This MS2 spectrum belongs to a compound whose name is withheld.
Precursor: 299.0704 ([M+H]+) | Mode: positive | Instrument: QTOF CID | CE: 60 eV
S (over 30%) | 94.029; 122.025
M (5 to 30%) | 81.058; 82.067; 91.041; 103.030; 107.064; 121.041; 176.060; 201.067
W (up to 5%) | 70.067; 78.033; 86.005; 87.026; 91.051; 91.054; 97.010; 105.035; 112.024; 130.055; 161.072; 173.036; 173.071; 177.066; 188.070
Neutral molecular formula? C12H14N2O5S. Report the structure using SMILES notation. O=C(O)c1cccc(C(=O)NC2CCCS(=O)(=O)C2)n1.
